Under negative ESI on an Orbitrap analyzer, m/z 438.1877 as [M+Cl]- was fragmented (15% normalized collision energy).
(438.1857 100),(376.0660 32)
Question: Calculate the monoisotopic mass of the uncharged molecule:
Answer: 403.2184
Question: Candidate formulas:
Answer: C21H27F2N5O (-0.2 ppm), C14H35FN5O3PS (+0.2 ppm), C23H33NO3S (+0.5 ppm), C14H33N3O10 (+4.2 ppm), C16H30FN7O2S (+4.3 ppm); 30 CHNOPSFCl formulas within 5 ppm
Question: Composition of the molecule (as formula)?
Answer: C21H27F2N5O
Question: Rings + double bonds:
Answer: 10
Question: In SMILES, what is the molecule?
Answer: CCNc1cc(N2CCCC(CCC(=O)NCc3cc(F)cc(F)c3)C2)ncn1
